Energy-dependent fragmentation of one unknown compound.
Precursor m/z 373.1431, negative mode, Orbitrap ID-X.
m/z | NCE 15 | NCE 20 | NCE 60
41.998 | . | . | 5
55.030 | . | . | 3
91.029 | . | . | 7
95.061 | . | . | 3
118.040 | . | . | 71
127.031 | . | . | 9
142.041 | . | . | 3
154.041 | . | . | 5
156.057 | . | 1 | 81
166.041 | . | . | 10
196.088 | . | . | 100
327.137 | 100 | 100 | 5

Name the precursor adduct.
[M+HCOO]-
Formula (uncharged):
C16H17FN6O
Compound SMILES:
O=c1[nH]c(N(C)CC2CN(c3ccc(C#N)cn3)C2)nc(C)c1F
